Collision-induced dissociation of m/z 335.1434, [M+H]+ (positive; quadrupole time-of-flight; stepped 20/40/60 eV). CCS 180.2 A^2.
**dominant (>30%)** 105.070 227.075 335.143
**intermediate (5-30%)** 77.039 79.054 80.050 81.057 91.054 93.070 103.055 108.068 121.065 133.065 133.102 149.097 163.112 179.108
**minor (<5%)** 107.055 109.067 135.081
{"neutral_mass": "334.1351", "formula": "C17H22N2O3S", "smiles": "COc1cc(C)c(C(C)C)cc1S(=O)(=O)Nc1cccc(C)n1", "name": "2-methoxy-4-methyl-N-(6-methylpyridin-2-yl)-5-(propan-2-yl)benzene-1-sulfonamide"}
